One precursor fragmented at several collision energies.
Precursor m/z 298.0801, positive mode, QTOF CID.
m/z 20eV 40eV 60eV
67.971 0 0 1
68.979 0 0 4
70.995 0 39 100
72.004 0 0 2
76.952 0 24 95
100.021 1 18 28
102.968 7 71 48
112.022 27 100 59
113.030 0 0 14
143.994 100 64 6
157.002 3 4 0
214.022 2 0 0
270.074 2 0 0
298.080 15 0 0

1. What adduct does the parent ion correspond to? [M+H]+
2. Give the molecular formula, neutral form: C11H15N5OS2
3. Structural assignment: Cc1nc(CSc2nnnn2C2CCOCC2)cs1
4. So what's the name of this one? 5-{[(2-methyl-1,3-thiazol-4-yl)methyl]sulfanyl}-1-(oxan-4-yl)-1H-1,2,3,4-tetrazole
